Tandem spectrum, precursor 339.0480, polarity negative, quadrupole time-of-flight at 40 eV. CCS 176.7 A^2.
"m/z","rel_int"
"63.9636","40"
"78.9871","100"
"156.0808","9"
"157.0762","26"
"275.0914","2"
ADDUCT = [M-H]-
CANDIDATE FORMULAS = C14H16N2O4S2 (+0.4 ppm), C16H15Cl2FN2O (+2.1 ppm), C8H19Cl2FN4O3S (+4.1 ppm); 118 CHNOPSFCl formulas within 10 ppm
FORMULA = C14H16N2O4S2
FRAGMENTS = 78.9871 CH3O2S-, 63.9636 O2S-
GROUPS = sulfone, sulfonamide, benzene ring, pyridine
SMILES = C1C(NS(=O)(=O)c2cccc3cc(C)cnc23)CCS1(=O)=O
